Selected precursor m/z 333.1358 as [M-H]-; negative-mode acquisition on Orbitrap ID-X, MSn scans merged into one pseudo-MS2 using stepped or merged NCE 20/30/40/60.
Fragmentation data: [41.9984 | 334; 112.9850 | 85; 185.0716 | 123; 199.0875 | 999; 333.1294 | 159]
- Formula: C19H18N4O2
- Peak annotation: 199.0875 C12H11N2O-, 185.0716 C11H9N2O-, 41.9984 CNO-
- What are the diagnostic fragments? 41.9984 = cyanate
- Structure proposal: Cc1ccc(-c2cc(=O)n(CC(=O)NCc3ccncc3)cn2)cc1
